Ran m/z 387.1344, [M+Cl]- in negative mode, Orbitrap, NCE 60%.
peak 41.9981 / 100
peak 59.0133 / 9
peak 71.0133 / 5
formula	C18H20N6O2
precursor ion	C18H20ClN6O2-
fragments	41.9981 CNO-
groups	urea; pyridine; piperidine; furan
smiles	O=C(NCc1nc(-c2ccco2)n[nH]1)N1CCC(c2ccccn2)CC1
